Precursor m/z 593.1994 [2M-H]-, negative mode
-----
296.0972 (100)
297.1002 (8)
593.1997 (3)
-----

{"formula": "C14H19NO4S", "instrument": "Bruker timsTOF Pro 2", "collision_energy": "20 eV", "ccs": "229.0"}
